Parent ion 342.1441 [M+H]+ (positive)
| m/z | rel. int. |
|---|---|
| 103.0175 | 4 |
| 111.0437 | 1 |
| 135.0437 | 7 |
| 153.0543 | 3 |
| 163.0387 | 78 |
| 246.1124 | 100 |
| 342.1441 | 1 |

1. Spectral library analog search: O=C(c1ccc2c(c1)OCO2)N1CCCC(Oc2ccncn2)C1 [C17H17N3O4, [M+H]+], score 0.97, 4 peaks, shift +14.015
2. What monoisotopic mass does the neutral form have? 341.1376
3. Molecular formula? C18H19N3O4
4. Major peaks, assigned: 246.1124 C14H16NO3+, 163.0387 C9H7O3+, 135.0437 C8H7O2+, 103.0175 C7H3O+
5. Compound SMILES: COC(=O)c1ccc(C(=O)N2CCCC(Oc3ncccn3)C2)cc1
6. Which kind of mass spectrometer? Orbitrap ID-X
7. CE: NCE 15/20/60 merged
